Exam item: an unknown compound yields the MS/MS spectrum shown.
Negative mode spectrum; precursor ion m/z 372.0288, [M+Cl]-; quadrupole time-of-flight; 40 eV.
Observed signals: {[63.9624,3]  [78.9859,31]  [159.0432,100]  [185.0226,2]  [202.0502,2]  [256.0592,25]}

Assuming [M+Cl]-, subtracting the adduct gives 372.0288 - 34.9694 = 337.0594 Da for the neutral.
Of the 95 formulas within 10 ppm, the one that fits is C13H14F3NO4S (-0.5 ppm, RDBE 6).
Proposed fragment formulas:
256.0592 C12H9F3NO2-, loss of CH5ClO2S
159.0432 C8H6F3-, loss of C5H8ClNO4S
78.9859 CH3O2S-, loss of C12H11ClF3NO2
Annotation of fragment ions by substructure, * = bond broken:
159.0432 *Cc1ccc(C(F)(F)F)cc1
Which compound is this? N-[(3S,4S)-4-hydroxy-1,1-dioxo-1lambda6-thiolan-3-yl]-2-[4-(trifluoromethyl)phenyl]acetamide, C13H14F3NO4S, SMILES O=C(Cc1ccc(C(F)(F)F)cc1)NC1CS(=O)(=O)CC1O.
